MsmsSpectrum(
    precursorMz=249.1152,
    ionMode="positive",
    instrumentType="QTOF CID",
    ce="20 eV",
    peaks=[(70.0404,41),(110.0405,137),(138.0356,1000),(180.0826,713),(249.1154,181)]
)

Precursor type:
[M+H]+
Candidate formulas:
C14H17ClN2 (-0.4 ppm), C9H14F2N4O2 (-2.3 ppm), C12H13FN4O (+2.4 ppm), C15H12N4 (+7.0 ppm); 14 CHNOPSFCl formulas within 10 ppm
Deduce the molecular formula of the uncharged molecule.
C12H13FN4O
Give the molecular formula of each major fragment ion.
180.0826 C10H11FNO+; 138.0356 C7H5FNO+; 110.0405 C6H5FN+; 70.0404 C2H4N3+
The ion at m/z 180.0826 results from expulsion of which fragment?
C2H3N3
Which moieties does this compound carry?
amide; benzene ring; aryl fluoride
Can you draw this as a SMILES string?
C(C(=O)Nc1ccc(F)cc1)C(C)n1cncn1
Identify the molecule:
N-(4-fluorophenyl)-3-(1H-1,2,4-triazol-1-yl)butanamide
